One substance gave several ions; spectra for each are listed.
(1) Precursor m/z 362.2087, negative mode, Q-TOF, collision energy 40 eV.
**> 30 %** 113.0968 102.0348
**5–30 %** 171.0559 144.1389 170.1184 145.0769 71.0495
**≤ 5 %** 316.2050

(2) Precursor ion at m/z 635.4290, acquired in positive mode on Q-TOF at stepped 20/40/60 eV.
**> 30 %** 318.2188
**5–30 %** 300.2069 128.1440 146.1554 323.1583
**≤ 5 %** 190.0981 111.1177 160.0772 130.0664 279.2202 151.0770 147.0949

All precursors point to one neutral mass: 317.2105 from 362.2087 as [M+HCOO]-; 317.2109 from 635.4290 as [2M+H]+.
Formula: C18H27N3O2
Fragments: from the [2M+H]+ precursor, 318.2188 C18H28N3O2+; 300.2069 C18H26N3O+; 190.0981 C10H12N3O+; 146.1554 C8H20NO+; 128.1440 C8H18N+
Smiles: CC(NC(=O)NCC(C)(C)C(O)C(C)C)c1cccc(C#N)c1
